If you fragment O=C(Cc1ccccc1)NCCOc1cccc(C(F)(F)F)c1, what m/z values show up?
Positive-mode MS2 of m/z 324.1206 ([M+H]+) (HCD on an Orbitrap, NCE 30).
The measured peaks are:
m_z: [44.0493, 91.0538, 143.0299, 162.0909, 186.0721, 206.0784, 264.1017, 284.1082]
height: [44, 92, 4, 38, 3, 100, 3, 7]
